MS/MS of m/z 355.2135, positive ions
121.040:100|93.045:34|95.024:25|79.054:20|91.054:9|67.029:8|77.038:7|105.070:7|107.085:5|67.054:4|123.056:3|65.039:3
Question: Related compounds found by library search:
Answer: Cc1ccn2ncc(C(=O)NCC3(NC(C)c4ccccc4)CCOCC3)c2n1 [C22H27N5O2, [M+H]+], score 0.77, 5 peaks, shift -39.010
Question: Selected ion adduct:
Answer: [M+H]+
Question: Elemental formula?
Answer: C20H26N4O2
Question: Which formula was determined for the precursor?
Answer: C20H27N4O2+
Question: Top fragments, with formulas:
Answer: 121.040 C6H5N2O+; 105.070 C8H9+; 95.024 C4H3N2O+; 93.045 C5H5N2+; 91.054 C7H7+; 79.054 C6H7+; 77.038 C6H5+; 67.029 C3H3N2+
Question: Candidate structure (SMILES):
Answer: C=Cn1nccc1C(=O)N1CCC2CCC(NC(=O)C34CC(C3)C4)C1C2
Question: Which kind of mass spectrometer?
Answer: Bruker timsTOF Pro 2
Question: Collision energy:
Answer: 60 eV
Question: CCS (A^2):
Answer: 188.7
